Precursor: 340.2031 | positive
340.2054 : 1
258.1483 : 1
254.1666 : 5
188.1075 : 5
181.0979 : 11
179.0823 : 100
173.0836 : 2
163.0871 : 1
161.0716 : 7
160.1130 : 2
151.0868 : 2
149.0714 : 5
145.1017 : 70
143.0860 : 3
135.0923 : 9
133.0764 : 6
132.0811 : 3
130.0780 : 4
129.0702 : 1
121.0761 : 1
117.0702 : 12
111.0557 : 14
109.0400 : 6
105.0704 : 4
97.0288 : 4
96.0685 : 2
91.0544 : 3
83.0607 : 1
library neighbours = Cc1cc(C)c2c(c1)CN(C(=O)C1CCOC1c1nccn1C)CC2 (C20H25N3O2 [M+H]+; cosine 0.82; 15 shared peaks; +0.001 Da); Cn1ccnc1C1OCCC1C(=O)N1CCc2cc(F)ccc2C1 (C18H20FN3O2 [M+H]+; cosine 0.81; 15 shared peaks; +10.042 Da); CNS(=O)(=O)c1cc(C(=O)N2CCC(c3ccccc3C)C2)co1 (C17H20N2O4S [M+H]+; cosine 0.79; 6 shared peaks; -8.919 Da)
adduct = [M+H]+
neutral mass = 339.1947
candidate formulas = C17H26FN3O3 (0.0 ppm), C18H30NO3P (-1.5 ppm), C20H25N3O2 (+3.4 ppm), C12H30ClN7S (-4.0 ppm), C16H31ClFNO3 (-5.4 ppm); 28 CHNOPSFCl formulas within 10 ppm
formula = C20H25N3O2
fragments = 181.0979 C9H13N2O2+, 179.0823 C9H11N2O2+, 161.0716 C9H9N2O+, 145.1017 C11H13+, 135.0923 C8H11N2+, 117.0702 C9H9+, 111.0557 C5H7N2O+, 109.0400 C5H5N2O+
groups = amide; benzene ring; imidazole
smiles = Cn1ccnc1C1OCCC1C(=O)N1Cc2ccccc2C(C)(C)C1
instrument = Bruker timsTOF Pro 2
collision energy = 40 eV
ccs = 182.7
